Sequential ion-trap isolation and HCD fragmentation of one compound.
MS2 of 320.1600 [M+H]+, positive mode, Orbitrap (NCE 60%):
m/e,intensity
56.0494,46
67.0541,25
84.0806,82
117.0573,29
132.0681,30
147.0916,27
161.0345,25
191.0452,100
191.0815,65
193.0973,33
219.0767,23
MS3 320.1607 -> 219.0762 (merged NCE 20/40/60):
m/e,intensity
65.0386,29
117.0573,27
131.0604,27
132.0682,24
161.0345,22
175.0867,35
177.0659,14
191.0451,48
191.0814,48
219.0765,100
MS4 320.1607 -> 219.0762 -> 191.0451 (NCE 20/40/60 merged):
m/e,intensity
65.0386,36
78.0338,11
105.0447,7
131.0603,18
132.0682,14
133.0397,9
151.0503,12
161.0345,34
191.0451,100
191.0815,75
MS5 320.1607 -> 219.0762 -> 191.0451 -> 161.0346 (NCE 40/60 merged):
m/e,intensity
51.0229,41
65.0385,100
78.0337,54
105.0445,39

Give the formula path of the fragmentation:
C16H22N3O4+ -(C5H11NO)-> C11H11N2O3+ -(C2H4)-> C9H7N2O3+ -(CH2O)-> C8H5N2O2+
formula	C16H21N3O4
smiles	OC1CCCN(C(=O)N2CCCc3cc(C(=O)OC)cnc32)C1
